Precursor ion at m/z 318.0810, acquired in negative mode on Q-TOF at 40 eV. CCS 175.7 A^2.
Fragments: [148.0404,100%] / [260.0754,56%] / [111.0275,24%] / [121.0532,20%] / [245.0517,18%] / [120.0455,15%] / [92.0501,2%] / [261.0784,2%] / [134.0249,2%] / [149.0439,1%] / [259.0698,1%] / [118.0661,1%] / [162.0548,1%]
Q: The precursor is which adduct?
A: [M-H]-
Q: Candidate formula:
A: C16H17NO4S
Q: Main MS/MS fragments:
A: 260.0754 C14H14NO2S-; 245.0517 C13H11NO2S-; 148.0404 C8H6NO2-; 121.0532 C7H7NO-; 120.0455 C7H6NO-; 111.0275 C6H7S-
Q: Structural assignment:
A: Cc1cc(C)c(C(=O)Nc2ccc(OCC(=O)O)cc2C)s1
